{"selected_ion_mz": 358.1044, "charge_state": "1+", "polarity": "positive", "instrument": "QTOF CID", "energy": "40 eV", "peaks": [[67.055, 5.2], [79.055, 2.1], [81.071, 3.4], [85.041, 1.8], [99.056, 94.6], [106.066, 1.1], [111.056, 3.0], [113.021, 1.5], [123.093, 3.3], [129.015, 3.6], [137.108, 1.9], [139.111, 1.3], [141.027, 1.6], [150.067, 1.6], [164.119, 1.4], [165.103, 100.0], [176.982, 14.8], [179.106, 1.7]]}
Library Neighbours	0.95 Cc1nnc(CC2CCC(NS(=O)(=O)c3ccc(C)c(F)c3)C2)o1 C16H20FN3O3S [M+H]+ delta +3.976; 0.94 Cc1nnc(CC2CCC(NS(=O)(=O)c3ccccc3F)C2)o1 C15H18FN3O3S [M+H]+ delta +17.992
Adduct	[M+H]+
Neutral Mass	357.0959
Formula	C15H17F2N3O3S
Precursor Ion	C15H18F2N3O3S+
Fragments	176.982 C6H3F2O2S+, 99.056 C4H7N2O+, 67.055 C5H7+
Groups	sulfonamide, benzene ring, aryl fluoride
Smiles	Cc1nnc(CC2CCC(NS(=O)(=O)c3ccc(F)cc3F)C2)o1
Name	2,4-difluoro-N-[(1S,3R)-3-[(5-methyl-1,3,4-oxadiazol-2-yl)methyl]cyclopentyl]benzene-1-sulfonamide
